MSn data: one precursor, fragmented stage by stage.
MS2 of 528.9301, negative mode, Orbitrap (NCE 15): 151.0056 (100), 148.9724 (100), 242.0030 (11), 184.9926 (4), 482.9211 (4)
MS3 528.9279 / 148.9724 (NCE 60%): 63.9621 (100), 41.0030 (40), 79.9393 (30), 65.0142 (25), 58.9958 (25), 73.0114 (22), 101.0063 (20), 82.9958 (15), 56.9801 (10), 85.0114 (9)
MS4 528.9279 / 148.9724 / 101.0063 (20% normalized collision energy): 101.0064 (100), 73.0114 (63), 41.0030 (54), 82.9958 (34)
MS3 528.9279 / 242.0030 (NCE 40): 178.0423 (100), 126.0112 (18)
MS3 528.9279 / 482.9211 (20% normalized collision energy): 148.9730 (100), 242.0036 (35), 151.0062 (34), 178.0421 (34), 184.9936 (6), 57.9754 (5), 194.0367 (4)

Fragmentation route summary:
C19H15BrClN2O5S2-, minus CH2O2 gives C18H13BrClN2O3S2-
Adduct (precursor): [M+HCOO]-
Provide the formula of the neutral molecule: C18H14BrClN2O3S2
Give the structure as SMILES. O=C(N=C1SC2CS(=O)(=O)CC2N1c1ccc(Cl)cc1)c1ccc(Br)cc1
